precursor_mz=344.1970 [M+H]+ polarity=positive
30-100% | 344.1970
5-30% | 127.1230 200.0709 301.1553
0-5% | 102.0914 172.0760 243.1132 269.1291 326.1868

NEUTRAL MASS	343.1896
CANDIDATE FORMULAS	C19H25N3O3 (+0.4 ppm), C11H27ClFN7O2 (-0.5 ppm), C13H31Cl2N5O (-2.5 ppm); 21 CHNOPSFCl formulas within 5 ppm
FORMULA	C19H25N3O3
PRECURSOR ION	C19H26N3O3+
FRAGMENTS	326.1868 C19H24N3O2+, 301.1553 C17H21N2O3+, 269.1291 C16H17N2O2+, 200.0709 C12H10NO2+, 127.1230 C7H15N2+
SMILES	Cc1c(C(=O)N2CCN(CC(C)O)CC2)c2ccccc2n(C)c1=O
INSTRUMENT	Orbitrap ID-X
COLLISION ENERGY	NCE 20
